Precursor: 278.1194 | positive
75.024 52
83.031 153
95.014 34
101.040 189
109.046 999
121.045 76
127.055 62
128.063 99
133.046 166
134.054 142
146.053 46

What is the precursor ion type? [M+H]+
Which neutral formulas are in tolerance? C12H17F2NO4 (-1.6 ppm), C6H18F2N5O3P (+2.1 ppm), C15H16FNO3 (+2.5 ppm), C8H13F2N7O2 (+8.1 ppm), C13H16ClN5 (+9.7 ppm); 22 CHNOPSFCl formulas within 10 ppm
Composition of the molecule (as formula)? C15H16FNO3
Common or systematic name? 1-({[1-(2-fluorophenyl)cyclopropyl]methyl}carbamoyl)cyclopropane-1-carboxylic acid
Annotated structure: c1ccc(C2(CNC(=O)C3(C(=O)O)CC3)CC2)c(F)c1
Instrument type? Bruker timsTOF Pro 2
CE: 60 eV
Collision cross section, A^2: 160.5
